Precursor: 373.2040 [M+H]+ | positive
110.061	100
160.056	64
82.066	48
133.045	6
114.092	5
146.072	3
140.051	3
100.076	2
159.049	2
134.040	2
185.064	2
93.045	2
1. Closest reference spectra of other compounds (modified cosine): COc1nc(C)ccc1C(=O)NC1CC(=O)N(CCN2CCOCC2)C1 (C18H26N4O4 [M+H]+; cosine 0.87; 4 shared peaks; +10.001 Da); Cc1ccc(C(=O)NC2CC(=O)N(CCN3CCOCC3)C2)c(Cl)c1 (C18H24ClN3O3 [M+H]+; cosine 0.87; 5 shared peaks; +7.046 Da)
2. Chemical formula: C20H25FN4O2
3. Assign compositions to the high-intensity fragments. 160.056 C10H7FN+, 114.092 C6H12NO+, 82.066 C5H8N+
4. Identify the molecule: 4-{[(6-fluoroquinolin-8-yl)methyl]amino}-1-[2-(morpholin-4-yl)ethyl]pyrrolidin-2-one
5. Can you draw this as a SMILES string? C(CN1CC(NCc2cc(F)cc3cccnc23)CC1=O)N1CCOCC1
6. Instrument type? Bruker timsTOF Pro 2
7. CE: 60 eV
8. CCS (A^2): 186.5
